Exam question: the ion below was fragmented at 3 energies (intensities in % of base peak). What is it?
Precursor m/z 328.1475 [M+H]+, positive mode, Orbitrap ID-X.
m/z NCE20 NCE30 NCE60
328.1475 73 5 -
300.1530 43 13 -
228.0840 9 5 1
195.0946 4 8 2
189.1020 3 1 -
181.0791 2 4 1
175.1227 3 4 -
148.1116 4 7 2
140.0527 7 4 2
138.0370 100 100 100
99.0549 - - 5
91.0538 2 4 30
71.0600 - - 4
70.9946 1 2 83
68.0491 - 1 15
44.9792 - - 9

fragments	300.1530 C17H22N3S+; 138.0370 C7H8NS+; 91.0538 C7H7+; 68.0491 C4H6N+
formula	C18H21N3OS
smiles	O=C1CN(Cc2csc(C3CC3)n2)CCN1Cc1ccccc1
